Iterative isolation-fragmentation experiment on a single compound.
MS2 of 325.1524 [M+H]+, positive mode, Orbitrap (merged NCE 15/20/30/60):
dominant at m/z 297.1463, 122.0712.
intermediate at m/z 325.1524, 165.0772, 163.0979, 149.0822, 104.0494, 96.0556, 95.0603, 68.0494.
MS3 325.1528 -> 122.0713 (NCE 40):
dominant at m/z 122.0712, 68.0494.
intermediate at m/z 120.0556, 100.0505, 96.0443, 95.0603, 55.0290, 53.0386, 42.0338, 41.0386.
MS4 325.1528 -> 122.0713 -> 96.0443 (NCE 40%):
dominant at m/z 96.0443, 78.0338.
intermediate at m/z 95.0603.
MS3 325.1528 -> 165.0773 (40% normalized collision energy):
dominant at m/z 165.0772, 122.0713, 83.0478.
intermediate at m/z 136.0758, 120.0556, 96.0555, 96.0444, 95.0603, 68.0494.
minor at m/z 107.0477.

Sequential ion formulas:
C15H17N8O+ -(C9H9N5O)-> C6H8N3+
C15H17N8O+ -(C8H8N4)-> C7H9N4O+
Suggest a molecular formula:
C15H16N8O
Annotation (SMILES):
O=C(Cn1nnc(-c2ccccc2)n1)NC1CCc2ncnn2C1
